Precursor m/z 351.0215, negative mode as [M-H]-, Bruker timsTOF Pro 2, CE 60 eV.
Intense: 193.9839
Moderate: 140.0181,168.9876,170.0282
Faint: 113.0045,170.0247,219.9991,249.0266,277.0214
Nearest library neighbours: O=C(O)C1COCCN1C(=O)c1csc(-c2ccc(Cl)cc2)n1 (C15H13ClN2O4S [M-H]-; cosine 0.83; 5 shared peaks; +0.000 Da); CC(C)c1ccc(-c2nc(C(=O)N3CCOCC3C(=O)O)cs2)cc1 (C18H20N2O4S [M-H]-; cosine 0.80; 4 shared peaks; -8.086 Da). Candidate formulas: C15H13ClN2O4S (+0.9 ppm), C14H15Cl2FO5 (+2.0 ppm), C12H12Cl2F2N4O2 (-5.0 ppm); 150 CHNOPSFCl formulas within 10 ppm. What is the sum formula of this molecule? C15H13ClN2O4S. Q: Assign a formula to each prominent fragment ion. 277.0214 C13H10ClN2OS-; 249.0266 C12H10ClN2S-; 193.9839 C9H5ClNS-. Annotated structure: O=C(O)C1COCCN1C(=O)c1csc(-c2cccc(Cl)c2)n1.
